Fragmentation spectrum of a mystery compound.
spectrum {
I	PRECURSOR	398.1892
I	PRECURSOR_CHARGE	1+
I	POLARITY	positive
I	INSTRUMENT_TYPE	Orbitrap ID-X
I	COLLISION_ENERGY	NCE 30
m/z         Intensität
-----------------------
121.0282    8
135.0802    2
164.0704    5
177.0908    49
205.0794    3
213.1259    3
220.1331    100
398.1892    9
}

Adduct [M+H]+ -> M = 398.1892 - 1.0073 = 397.1819 Da
Of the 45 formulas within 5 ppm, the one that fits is C22H27N3O2S (-1.2 ppm, RDBE 11).
Key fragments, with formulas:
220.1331 C13H18NO2+, loss of C9H10N2S
205.0794 C11H13N2S+, loss of C11H15NO2
177.0908 C11H13O2+, loss of C11H15N3S
164.0704 C9H10NO2+, loss of C13H18N2S
121.0282 C7H5O2+, loss of C15H23N3S
Result: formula C22H27N3O2S, SMILES CCCCOc1ccc(C(=O)NCCn2nc(C)c(-c3ccsc3)c2C)cc1
